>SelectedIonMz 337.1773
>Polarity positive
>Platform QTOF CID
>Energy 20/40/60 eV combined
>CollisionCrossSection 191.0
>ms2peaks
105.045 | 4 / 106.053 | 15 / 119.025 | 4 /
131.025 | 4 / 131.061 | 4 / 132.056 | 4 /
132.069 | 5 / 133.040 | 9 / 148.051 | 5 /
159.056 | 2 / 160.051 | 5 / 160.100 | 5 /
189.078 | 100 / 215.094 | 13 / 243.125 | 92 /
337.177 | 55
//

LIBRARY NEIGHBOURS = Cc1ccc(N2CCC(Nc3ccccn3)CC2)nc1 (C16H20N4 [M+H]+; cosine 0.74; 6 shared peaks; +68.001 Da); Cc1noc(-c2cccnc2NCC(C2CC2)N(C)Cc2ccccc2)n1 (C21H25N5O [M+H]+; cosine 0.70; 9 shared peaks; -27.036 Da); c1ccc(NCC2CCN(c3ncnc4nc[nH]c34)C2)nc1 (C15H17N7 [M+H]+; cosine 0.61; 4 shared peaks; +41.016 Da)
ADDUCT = [M+H]+
CANDIDATE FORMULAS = C15H29O6P (-0.5 ppm), C18H20N6O (+0.5 ppm), C10H21F5N6O (+1.0 ppm), C15H29FN2OS2 (-1.5 ppm), C15H24N6OS (-9.5 ppm); 41 CHNOPSFCl formulas within 10 ppm
FORMULA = C18H20N6O
RDBE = 12
SMILES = C1CC(Nc2cccnc2)CCN1c1ncccc1-c1nc(C)no1
